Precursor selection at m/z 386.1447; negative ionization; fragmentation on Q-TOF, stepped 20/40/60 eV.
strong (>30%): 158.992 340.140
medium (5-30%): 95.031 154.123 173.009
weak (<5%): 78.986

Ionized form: [M+HCOO]-
Assignment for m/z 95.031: C6H4F-
Neutral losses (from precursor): CH2O2 (formic acid from the adduct) to 340.140
Neutral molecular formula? C17H24FNO3S
Candidate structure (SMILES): c1cc(S(=O)(=O)CCNC(=O)C2CCC(C)(C)CC2)ccc1F
Proper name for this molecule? N-[2-(4-fluorobenzenesulfonyl)ethyl]-4,4-dimethylcyclohexane-1-carboxamide
